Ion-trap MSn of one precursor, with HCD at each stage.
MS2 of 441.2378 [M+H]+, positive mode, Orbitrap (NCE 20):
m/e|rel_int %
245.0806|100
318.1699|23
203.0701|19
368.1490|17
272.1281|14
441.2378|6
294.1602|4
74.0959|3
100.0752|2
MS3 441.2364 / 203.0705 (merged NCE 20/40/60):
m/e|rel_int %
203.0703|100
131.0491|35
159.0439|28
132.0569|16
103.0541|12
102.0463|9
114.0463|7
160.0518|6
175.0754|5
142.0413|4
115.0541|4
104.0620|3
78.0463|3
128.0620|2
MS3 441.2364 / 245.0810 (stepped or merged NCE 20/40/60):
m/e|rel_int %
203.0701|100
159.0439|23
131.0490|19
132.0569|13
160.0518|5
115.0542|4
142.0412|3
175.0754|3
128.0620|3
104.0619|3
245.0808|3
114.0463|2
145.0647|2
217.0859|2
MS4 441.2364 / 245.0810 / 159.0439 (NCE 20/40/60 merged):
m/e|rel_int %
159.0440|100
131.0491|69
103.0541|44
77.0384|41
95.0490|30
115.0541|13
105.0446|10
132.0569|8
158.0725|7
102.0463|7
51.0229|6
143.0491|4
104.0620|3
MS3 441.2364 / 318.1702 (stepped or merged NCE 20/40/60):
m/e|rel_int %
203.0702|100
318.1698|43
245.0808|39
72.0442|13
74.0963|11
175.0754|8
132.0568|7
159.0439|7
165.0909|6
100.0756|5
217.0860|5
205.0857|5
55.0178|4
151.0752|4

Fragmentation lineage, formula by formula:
C25H33N2O5+, minus C13H22N2O2 gives C12H11O3+
C25H33N2O5+, minus C11H20N2O gives C14H13O4+, minus C4H6O2 gives C10H7O2+
C25H33N2O5+, minus C7H9NO gives C18H24NO4+
{"formula": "C25H32N2O5", "smiles": "CCN(CC)C(=O)C1CCC(=O)N(c2ccc(OC)cc2)C1c1ccc(OC)c(OC)c1"}
